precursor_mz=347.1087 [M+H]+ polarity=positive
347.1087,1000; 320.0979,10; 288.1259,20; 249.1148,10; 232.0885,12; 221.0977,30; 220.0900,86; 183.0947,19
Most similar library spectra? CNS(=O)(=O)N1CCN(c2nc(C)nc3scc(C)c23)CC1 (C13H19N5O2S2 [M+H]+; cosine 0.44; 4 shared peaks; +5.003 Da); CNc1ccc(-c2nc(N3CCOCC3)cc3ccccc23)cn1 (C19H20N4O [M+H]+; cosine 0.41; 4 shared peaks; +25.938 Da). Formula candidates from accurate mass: C17H19ClN4S (-1.4 ppm), C14H17ClF2N4O2 (+1.8 ppm), C14H19FN2O5S (+4.5 ppm); 46 CHNOPSFCl formulas within 5 ppm. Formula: C17H19ClN4S. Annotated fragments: 220.0900 C11H14N3S+. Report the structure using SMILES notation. C1(C)CCC2(CC1)C(Nc1cccc(Cl)c1)=NC(=S)N2CC#N. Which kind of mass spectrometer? Orbitrap ID-X. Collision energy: NCE 20%.
